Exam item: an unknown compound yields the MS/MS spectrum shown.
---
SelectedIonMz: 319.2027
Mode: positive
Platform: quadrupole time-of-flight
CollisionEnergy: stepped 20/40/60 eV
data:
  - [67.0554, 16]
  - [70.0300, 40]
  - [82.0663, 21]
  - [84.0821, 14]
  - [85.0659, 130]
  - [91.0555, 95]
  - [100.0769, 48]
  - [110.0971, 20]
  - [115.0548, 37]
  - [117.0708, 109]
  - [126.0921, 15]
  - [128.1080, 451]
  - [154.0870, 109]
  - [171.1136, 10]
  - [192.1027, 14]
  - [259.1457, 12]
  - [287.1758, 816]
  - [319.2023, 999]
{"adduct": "[M+H]+", "neutral_losses": "CH4O (methanol) to 287.1758", "formula": "C18H26N2O3", "name": "N-(1-methoxy-3-phenylpropan-2-yl)-5-oxa-8-azaspiro[3.5]nonane-8-carboxamide", "smiles": "C(OC)C(Cc1ccccc1)NC(=O)N1CCOC2(CCC2)C1"}
